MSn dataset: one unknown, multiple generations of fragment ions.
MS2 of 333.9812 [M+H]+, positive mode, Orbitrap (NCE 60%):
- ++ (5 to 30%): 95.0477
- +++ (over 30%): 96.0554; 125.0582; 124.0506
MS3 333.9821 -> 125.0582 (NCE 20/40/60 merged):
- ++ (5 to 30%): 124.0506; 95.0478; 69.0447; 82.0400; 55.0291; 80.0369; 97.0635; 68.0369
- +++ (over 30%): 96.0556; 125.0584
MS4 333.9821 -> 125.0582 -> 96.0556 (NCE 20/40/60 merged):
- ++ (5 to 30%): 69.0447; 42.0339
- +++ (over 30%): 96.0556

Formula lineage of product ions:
C11H10Cl2N3O3S+ -(C6H3Cl2O2S)-> C5H7N3O+ -(CHO)-> C4H6N3+
{"formula": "C11H9Cl2N3O3S", "smiles": "Clc1cccc(S(=O)(=O)Nc2nccnc2OC)c1Cl"}
